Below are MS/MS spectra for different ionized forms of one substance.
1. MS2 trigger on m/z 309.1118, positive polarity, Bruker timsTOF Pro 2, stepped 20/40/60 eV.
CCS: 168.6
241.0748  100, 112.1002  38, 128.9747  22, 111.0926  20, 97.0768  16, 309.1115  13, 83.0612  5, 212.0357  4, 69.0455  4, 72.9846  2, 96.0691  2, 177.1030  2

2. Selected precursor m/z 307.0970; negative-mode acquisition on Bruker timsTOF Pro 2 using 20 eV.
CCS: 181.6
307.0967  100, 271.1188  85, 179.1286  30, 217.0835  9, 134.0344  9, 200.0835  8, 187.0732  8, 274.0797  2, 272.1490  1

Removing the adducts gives 308.1045 from 309.1118 as [M+H]+; 308.1043 from 307.0970 as [M-H]-.
formula: C14H17ClN4O2
fragments: from the [M-H]- precursor, 271.1188 C14H15N4O2-; 200.0835 C11H10N3O-; 179.1286 C9H15N4-; 134.0344 C6H4N3O-
smiles: CCN1CCN(C(=O)c2ccc(Cl)o2)CC1c1ncc[nH]1
